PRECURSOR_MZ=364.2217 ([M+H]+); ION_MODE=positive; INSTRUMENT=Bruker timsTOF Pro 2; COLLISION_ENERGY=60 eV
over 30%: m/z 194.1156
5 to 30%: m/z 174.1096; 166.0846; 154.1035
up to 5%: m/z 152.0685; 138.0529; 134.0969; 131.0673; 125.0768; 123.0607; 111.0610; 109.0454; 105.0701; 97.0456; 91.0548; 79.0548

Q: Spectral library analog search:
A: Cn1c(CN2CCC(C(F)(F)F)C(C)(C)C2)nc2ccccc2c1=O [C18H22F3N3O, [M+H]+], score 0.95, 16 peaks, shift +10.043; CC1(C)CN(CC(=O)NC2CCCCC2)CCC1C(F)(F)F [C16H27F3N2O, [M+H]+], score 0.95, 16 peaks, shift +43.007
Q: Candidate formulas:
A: C10H28F3N9S (+1.0 ppm), C17H28F3N3O2 (+2.9 ppm), C15H25N9O2 (+3.6 ppm), C15H27F6N3 (+9.7 ppm); 31 CHNOPSFCl formulas within 10 ppm
Q: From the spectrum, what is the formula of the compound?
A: C17H28F3N3O2
Q: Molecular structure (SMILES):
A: CC(=O)N1CCC(NC(=O)CN2CCC(C(F)(F)F)C(C)(C)C2)CC1
